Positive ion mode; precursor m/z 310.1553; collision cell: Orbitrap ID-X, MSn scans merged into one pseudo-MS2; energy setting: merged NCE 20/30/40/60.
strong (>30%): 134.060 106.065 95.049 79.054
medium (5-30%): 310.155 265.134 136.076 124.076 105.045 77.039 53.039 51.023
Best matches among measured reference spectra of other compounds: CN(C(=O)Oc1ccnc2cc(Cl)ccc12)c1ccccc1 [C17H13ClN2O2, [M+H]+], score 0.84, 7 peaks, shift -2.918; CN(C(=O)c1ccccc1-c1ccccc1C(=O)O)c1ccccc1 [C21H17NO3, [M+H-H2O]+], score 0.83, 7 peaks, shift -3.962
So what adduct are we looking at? [M+H]+
From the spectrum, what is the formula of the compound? C18H19N3O2
Substructure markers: 77.039 = phenyl
Connectivity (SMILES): Cc1ccc(C(=O)N2Cc3ccccc3CC2C(N)=O)c(C)n1
